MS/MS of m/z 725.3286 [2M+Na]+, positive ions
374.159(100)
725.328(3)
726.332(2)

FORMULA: C19H21N5O2
FRAGMENTS: 374.159 C19H21N5NaO2+
INSTRUMENT: Bruker timsTOF Pro 2
COLLISION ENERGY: 20 eV
CCS: 242.9
